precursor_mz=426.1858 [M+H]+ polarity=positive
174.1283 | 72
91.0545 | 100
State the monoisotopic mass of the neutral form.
425.1773
Which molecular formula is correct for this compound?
C23H27N3O3S
What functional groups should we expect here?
tertiary amine, sulfonamide, benzene ring, piperidine
Please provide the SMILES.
Cc1nc(-c2ccc(S(=O)(=O)N(C)C3CCN(Cc4ccccc4)CC3)cc2)co1
Proper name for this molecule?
N-(1-benzylpiperidin-4-yl)-N-methyl-4-(2-methyl-1,3-oxazol-4-yl)benzene-1-sulfonamide
MS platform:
Bruker timsTOF Pro 2
CE:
40 eV
CCS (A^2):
205.3
